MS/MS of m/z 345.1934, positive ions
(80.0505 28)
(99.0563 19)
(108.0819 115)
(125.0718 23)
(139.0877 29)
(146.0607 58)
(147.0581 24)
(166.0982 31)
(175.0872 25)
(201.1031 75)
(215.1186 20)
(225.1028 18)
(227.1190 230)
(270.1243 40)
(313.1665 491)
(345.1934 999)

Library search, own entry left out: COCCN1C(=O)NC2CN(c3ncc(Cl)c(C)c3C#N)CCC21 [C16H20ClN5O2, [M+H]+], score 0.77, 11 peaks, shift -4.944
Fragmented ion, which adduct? [M+H]+
Calc. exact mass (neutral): 344.1848
Which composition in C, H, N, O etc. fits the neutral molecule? C18H24N4O3
Interpreted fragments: 313.1665 C17H21N4O2+, 227.1190 C14H15N2O+, 201.1031 C12H13N2O+, 146.0607 C9H8NO+, 108.0819 C7H10N+
NEUTRAL_LOSSES: CH4O (methanol) to 313.1665
2D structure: c1(C#N)ccccc1OCCN1CCC2C(C1)NC(=O)N2CCOC
Instrument: Bruker timsTOF Pro 2
Energy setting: 20/40/60 eV combined
